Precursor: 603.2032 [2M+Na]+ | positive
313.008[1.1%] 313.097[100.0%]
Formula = C15H15FN2O3
Instrument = Bruker timsTOF Pro 2
Collision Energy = 20 eV
Ccs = 247.8
